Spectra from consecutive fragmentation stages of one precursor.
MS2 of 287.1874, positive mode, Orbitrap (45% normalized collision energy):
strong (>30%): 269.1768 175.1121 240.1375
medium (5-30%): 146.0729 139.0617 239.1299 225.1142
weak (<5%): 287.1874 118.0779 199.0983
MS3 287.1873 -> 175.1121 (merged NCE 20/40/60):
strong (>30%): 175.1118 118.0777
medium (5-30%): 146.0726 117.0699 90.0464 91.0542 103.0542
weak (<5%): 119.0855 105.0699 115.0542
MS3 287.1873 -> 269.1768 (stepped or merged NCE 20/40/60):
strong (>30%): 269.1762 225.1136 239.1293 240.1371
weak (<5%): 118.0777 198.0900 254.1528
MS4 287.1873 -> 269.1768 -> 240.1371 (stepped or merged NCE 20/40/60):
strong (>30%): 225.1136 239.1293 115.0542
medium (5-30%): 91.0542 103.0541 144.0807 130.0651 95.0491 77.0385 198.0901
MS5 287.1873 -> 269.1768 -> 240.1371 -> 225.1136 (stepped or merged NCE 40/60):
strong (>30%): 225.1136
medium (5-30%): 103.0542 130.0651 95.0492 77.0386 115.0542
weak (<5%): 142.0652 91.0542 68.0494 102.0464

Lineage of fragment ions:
C16H23N4O+ -(C4H8N4)-> C12H15O+
C16H23N4O+ -(H2O)-> C16H21N4+ -(C2H5)-> C14H16N4+ -(CH3)-> C13H13N4+
{"adduct": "[M+H]+", "formula": "C16H22N4O", "smiles": "CCC(C)(C)c1ccc(C(=O)Nc2nc(C)n(C)n2)cc1"}
